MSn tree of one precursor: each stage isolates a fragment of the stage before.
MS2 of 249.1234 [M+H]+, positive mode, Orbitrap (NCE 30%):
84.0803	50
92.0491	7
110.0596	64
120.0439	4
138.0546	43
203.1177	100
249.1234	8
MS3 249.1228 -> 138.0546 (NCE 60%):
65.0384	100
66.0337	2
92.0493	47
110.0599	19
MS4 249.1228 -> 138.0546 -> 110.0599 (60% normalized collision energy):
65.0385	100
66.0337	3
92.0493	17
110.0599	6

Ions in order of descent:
C13H17N2O3+ -(C6H9NO)-> C7H8NO2+ -(CO)-> C6H8NO+
Q: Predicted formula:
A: C13H16N2O3
Q: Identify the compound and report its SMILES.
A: Cc1cccc(C(=O)N2CCCCC2C(=O)O)n1
